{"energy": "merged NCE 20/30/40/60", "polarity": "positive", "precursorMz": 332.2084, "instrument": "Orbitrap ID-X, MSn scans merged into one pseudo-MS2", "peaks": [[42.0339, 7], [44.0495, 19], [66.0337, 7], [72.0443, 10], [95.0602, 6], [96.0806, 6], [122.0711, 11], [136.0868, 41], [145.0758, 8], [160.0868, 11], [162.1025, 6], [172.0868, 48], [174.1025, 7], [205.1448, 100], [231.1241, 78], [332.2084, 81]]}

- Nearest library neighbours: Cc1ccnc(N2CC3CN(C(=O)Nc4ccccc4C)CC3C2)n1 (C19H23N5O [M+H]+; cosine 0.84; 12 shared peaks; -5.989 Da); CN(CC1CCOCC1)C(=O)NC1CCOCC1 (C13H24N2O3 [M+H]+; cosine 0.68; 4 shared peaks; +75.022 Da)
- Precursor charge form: [M+H]+
- Monoisotopic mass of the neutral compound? 331.2008
- What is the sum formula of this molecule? C17H25N5O2
- Proposed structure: Cc1ccnc(N2CC3CN(C(=O)NC4CCOCC4)CC3C2)n1
